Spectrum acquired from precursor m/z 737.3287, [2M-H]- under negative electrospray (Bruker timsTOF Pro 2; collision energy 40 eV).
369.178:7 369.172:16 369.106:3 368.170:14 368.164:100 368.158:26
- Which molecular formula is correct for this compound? C20H23N3O4
- What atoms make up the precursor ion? C40H45N6O8-
